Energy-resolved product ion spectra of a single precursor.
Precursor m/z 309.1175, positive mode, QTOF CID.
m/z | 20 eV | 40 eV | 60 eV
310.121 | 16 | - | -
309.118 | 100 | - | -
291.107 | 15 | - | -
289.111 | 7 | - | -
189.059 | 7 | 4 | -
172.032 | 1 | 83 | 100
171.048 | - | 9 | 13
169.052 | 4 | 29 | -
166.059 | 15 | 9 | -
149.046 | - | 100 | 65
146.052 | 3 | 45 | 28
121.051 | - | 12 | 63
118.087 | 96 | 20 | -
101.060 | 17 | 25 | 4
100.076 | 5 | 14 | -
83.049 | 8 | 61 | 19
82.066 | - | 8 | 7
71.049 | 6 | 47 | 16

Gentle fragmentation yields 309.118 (C11H16F3N4O3+) as the main ion, while stronger fragmentation makes 172.032 (C6H4F2N3O+) the main ion.
- Which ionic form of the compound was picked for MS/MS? [M+H]+
- Molecular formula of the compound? C11H15F3N4O3
- Give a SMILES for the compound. Cn1cc(NC(=O)NC2(CO)CCOC2)c(C(F)(F)F)n1
